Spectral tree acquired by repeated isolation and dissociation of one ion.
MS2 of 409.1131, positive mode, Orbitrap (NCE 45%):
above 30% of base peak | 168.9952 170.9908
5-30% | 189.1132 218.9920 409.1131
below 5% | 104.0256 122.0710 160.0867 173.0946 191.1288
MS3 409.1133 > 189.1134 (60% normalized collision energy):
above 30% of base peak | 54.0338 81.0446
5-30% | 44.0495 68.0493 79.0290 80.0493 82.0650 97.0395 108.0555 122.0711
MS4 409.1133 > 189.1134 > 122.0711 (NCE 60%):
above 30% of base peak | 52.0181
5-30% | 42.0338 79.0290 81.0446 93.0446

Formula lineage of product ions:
C18H19F2N4O3S+ -(C8H6F2O3S)-> C10H13N4+ -(C4H5N)-> C6H8N3+
1. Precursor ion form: [M+H]+
2. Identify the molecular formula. C18H18F2N4O3S
3. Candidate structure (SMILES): O=C(c1ccccc1S(=O)(=O)C(F)F)N1CC2CN(c3cnccn3)CC2C1
